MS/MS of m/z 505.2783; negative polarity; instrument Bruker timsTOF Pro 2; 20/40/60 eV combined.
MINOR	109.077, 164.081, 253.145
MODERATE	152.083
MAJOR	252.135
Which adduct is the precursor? [2M-H]-
Neutral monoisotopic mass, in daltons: 253.1426
Identify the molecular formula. C12H19N3O3
Predicted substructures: carboxylic acid; amide; pyrazole
Canonical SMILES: CC(C)c1cc(C(=O)NCC(C)(C)C(=O)O)n[nH]1
Name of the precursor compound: 2,2-dimethyl-3-{[5-(propan-2-yl)-1H-pyrazol-3-yl]formamido}propanoic acid
